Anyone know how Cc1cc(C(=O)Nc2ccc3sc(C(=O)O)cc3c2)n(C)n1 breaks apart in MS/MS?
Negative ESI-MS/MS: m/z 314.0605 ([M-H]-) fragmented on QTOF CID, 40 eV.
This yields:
+++ >30%: 174.002 [C9H4NOS-]. ++ 5-30%: 130.996 [C8H3S-] / 147.014 / 270.071 [C14H12N3OS-]. + <5%: 130.993 / 217.989 / 314.058 [C15H12N3O3S-].
CCS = 267.6
